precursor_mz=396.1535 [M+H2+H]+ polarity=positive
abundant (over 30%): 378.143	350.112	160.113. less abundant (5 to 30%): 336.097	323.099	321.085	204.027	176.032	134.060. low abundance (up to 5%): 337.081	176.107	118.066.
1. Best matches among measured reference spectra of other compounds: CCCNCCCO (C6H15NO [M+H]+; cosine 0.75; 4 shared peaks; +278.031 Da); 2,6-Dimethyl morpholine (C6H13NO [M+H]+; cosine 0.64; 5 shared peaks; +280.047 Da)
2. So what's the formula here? C19H18F3N3O3
3. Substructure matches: amide; lactam; benzene ring; pyridine; piperazine; trifluoromethyl
4. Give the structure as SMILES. Cc1ccccc1C1C(=O)NCCN1C(=O)Cn1cc(C(F)(F)F)ccc1=O
5. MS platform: Bruker timsTOF Pro 2
6. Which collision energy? 40 eV
7. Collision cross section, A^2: 196.9
